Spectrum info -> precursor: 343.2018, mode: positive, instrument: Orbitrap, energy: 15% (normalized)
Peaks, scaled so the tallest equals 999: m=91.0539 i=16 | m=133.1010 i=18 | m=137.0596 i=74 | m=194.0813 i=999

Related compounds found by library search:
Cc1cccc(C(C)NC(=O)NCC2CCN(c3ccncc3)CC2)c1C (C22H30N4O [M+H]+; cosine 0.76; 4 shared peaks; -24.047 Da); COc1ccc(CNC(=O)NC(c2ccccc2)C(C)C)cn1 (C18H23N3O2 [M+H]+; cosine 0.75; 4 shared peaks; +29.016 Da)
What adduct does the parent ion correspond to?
[M+H]+
What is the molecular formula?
C20H26N2O3
Q: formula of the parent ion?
C20H27N2O3+
Identify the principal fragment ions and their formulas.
194.0813 C10H12NO3+; 137.0596 C8H9O2+
How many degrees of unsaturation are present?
9
Name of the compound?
2-(2-methoxy-4-{[(1-phenylbutyl)amino]methyl}phenoxy)acetamide
Canonical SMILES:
CCCC(NCc1ccc(OCC(N)=O)c(OC)c1)c1ccccc1
